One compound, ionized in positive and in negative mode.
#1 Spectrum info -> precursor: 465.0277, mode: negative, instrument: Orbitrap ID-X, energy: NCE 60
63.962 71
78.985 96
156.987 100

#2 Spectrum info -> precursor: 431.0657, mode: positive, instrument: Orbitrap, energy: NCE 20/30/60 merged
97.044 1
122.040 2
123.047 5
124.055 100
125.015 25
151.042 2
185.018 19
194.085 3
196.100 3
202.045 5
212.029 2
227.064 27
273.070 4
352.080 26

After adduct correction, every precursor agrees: 430.0583 from 465.0277 as [M+Cl]-, 430.0584 from 431.0657 as [M+H]+.
Formula	C18H20ClFN2O3S2
Fragments	from the [M+H]+ precursor, 352.080 C17H18ClFN2OS+; 227.064 C10H12FN2OS+; 202.045 C9H13ClNS+; 185.018 C7H6FN2OS+; 124.055 C7H7FN+
Smiles	c1ccc(Cl)cc1CSCCNC(=O)CN(c1ccc(F)cc1)S(C)(=O)=O
